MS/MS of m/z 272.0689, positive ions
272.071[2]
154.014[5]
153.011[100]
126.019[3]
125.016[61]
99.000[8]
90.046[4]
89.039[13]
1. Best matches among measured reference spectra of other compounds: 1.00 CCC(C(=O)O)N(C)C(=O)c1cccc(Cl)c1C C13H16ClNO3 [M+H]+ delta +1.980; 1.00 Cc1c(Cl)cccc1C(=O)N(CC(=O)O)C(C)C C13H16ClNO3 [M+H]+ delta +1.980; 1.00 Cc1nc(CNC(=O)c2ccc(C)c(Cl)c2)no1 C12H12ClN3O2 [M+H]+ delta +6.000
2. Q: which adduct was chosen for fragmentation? [M+H]+
3. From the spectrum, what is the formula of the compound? C12H14ClNO4
4. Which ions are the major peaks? 153.011 C8H6ClO+; 125.016 C7H6Cl+; 90.046 C7H6+; 89.039 C7H5+
5. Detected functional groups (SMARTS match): carboxylic acid; amide; alcohol; benzene ring; aryl chloride
6. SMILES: Cc1c(Cl)cccc1C(=O)NCC(C)(O)C(=O)O
7. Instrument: Bruker timsTOF Pro 2
8. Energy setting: 20/40/60 eV combined
9. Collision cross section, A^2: 159.0
